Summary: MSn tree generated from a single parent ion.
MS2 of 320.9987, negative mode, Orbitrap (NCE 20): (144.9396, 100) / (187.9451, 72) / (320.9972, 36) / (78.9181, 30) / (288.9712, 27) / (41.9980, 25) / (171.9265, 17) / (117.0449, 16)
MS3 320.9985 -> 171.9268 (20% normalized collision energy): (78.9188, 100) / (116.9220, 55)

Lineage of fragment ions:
C12H10BrN4O2- -(C8H9N2O)-> C4HBrN2O-
Adduct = [M-H]-
Formula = C12H11BrN4O2
Smiles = COc1ccccc1C=NNC(=O)c1[nH]ncc1Br
Name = 4-bromo-N'-(2-methoxybenzylidene)-1H-pyrazole-5-carbohydrazide
